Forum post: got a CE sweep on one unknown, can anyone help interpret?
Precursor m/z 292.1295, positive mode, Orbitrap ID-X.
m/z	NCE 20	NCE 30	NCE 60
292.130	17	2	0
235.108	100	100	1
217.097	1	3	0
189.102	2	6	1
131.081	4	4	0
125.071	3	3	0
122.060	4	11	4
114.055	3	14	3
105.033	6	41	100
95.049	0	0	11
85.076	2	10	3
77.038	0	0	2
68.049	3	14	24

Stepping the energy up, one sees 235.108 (C12H15N2O3+) lose its lead to 105.033 (C7H5O+).
adduct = [M+H]+
fragments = 235.108 C12H15N2O3+; 122.060 C7H8NO+; 114.055 C5H8NO2+; 105.033 C7H5O+; 85.076 C4H9N2+; 68.049 C4H6N+
formula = C14H17N3O4
class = Organic acids and derivatives / Carboxylic acids and derivatives
smiles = NCC(=O)N1CC(NC(=O)c2ccccc2)CC1C(=O)O
name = Danegaptide
